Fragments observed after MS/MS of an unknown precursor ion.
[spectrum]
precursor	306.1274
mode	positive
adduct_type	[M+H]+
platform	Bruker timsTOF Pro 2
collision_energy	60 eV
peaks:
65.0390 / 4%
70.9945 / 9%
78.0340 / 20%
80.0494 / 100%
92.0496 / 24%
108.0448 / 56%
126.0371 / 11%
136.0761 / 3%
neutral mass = 305.1198
precursor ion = C15H20N3O2S+
formula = C15H19N3O2S
rdbe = 8
groups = amide; pyridine; thiazole
smiles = CCOc1ncccc1CNC(=O)Cc1csc(CC)n1
